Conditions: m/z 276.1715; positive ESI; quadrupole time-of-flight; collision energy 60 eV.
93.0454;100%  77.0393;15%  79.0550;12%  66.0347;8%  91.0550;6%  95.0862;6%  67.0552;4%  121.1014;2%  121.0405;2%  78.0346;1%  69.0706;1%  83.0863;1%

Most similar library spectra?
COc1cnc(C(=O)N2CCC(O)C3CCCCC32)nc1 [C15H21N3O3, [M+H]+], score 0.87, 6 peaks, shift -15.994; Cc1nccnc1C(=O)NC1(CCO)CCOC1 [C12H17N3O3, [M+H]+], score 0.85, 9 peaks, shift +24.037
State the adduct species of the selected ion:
[M+H]+
Possible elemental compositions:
C8H21N9S (+0.6 ppm), C12H22FN3O3 (-1.1 ppm), C13H26NO3P (-2.9 ppm), C15H21N3O2 (+3.1 ppm), C10H21F4N3O (+7.8 ppm); 9 CHNOPSFCl formulas within 10 ppm
So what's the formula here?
C15H21N3O2
Q: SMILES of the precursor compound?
NC(=O)c1cccc(NC(=O)CCC2CCCCC2)n1
Compound:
6-(3-cyclohexylpropanamido)pyridine-2-carboxamide
